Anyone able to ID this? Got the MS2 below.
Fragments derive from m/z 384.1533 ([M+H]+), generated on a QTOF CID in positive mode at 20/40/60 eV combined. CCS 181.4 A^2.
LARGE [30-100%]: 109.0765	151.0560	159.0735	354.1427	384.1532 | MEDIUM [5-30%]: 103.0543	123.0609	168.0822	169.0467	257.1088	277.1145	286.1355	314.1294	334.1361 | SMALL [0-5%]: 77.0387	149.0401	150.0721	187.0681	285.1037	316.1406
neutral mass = 383.1457
precursor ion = C18H21F3N3O3+
fragments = 354.1427 C17H19F3N3O2+, 123.0609 C8H8F+, 109.0765 C6H9N2+
neutral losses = CH2O (formaldehyde) to 354.1427
formula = C18H20F3N3O3
groups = amide, benzene ring, pyrazole, aryl fluoride
smiles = Cc1nn(C(F)F)c(C)c1CC(=O)NCCc1cc(F)cc2c1OCOC2
